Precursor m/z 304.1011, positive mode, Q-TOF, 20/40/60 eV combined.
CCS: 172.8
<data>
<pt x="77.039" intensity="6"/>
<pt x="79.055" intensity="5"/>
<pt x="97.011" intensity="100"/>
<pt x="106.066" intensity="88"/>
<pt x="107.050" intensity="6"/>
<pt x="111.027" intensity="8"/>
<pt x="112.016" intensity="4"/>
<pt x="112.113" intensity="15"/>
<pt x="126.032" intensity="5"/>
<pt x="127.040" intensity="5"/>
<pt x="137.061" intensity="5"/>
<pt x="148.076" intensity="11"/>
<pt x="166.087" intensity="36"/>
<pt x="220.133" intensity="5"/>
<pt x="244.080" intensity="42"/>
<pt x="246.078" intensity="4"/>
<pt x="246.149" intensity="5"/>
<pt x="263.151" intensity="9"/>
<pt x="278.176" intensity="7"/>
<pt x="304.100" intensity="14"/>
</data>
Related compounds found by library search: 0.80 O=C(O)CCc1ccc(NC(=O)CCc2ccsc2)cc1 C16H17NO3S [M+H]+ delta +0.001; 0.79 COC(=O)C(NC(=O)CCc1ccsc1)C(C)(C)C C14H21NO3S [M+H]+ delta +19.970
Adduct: [M+H]+
From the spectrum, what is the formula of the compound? C16H17NO3S
Compound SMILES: c1csc(CCC(=O)Nc2ccc(CCC(=O)O)cc2)c1
